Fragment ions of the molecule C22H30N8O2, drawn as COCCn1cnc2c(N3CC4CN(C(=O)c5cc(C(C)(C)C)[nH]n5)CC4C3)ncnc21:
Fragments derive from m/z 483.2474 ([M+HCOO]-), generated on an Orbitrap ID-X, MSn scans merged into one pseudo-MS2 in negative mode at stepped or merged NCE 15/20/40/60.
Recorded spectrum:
44.998 18, 65.014 15, 123.093 48, 160.063 40, 192.089 21, 200.094 31, 214.135 11, 229.120 24, 232.120 17, 255.136 14, 405.216 80, 437.242 100
